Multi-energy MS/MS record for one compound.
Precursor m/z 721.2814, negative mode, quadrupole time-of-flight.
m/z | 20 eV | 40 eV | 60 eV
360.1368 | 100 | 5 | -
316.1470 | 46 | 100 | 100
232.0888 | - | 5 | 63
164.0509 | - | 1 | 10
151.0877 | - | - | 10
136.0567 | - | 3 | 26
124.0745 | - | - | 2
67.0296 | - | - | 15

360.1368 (C18H19FN3O4-) dominates at low energy and 316.1470 (C17H19FN3O2-) at high energy.
1. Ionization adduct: [2M-H]-
2. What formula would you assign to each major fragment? 360.1368 C18H19FN3O4-, 316.1470 C17H19FN3O2-, 232.0888 C12H11FN3O-, 151.0877 C8H11N2O-, 136.0567 C8H7FN-, 67.0296 C3H3N2-
3. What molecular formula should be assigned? C18H20FN3O4
4. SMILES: Cc1cc(C(NC(=O)c2ccn(C3CCOCC3)n2)C(=O)O)ccc1F
